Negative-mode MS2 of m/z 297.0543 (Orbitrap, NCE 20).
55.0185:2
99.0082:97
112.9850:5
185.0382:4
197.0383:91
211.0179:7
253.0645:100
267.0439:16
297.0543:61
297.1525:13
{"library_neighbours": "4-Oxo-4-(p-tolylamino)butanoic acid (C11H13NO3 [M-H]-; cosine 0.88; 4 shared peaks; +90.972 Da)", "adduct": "[M-H]-", "formula": "C12H14N2O5S", "groups": "carboxylic acid; lactam; sulfonamide; benzene ring", "smiles": "CNS(=O)(=O)c1ccc(N2CC(C(=O)O)CC2=O)cc1"}
